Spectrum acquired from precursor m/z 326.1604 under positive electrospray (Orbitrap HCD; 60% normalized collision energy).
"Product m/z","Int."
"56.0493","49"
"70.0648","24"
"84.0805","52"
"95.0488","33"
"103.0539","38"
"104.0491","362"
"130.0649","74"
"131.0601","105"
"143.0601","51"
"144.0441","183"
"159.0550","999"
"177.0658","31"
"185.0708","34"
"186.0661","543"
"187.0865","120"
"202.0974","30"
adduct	[M+H]+
neutral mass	325.1539
candidate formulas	C14H23ClF3N3 (-0.4 ppm), C17H19N5O2 (-2.3 ppm), C14H25F2NO3S (+2.5 ppm), C9H21ClFN9O (-3.2 ppm), C10H24N5O5P (+5.0 ppm); 15 CHNOPSFCl formulas within 5 ppm
formula	C17H19N5O2
precursor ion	C17H20N5O2+
name	1-cyclopropyl-4-[5-methyl-2-(4H-1,2,4-triazol-4-yl)benzoyl]piperazin-2-one
smiles	Cc1ccc(-n2cnnc2)c(C(=O)N2CCN(C3CC3)C(=O)C2)c1
